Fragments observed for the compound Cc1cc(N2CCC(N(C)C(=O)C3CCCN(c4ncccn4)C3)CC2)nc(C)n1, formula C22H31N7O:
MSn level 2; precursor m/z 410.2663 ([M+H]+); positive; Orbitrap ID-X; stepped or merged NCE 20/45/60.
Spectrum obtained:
picco 97.0394 int. 7
picco 108.0553 int. 21 <C5H6N3+>
picco 134.0711 int. 34 <C7H8N3+>
picco 136.0867 int. 45 <C7H10N3+>
picco 162.1023 int. 100 <C9H12N3+>
picco 190.0973 int. 16 <C10H12N3O+>
picco 190.1337 int. 24 <C11H16N3+>
picco 410.2662 int. 58 <C22H32N7O+>
